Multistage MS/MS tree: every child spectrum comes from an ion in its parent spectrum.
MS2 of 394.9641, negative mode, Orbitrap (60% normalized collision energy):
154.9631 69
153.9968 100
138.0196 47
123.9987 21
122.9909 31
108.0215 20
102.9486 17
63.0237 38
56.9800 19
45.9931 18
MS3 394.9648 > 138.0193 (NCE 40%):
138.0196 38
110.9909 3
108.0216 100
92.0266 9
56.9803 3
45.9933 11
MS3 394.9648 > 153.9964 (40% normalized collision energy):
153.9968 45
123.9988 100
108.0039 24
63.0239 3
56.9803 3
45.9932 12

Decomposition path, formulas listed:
C14H7N2O8S2- -(C8H3NO5S2)-> C6H4NO3-
C14H7N2O8S2- -(C8H3NO6S)-> C6H4NO2S-
Selected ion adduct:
[M-H]-
Assigned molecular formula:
C14H8N2O8S2
What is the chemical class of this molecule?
Benzoic acids and derivatives
SMILES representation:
O=C(O)c1cc(SSc2ccc([N+](=O)[O-])c(C(=O)O)c2)ccc1[N+](=O)[O-]
